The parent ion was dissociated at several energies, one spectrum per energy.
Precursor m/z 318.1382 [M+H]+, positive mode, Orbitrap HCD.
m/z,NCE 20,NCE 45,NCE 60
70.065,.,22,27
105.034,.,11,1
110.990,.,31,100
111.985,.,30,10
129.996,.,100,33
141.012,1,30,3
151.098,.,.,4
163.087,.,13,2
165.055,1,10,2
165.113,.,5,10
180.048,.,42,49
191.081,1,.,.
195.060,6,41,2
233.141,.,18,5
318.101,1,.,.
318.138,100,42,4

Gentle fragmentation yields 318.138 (C15H20N5OS+) as the main ion, while stronger fragmentation makes 110.990 (C5H3OS+) the main ion.
FRAGMENTS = 195.060 C9H11N2OS+; 180.048 C9H10NOS+; 165.113 C8H13N4+; 110.990 C5H3OS+; 70.065 C4H8N+
FORMULA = C15H19N5OS
SMILES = s1cccc1C(=O)N1CCN(c2cnnc(N(C)C)c2)CC1
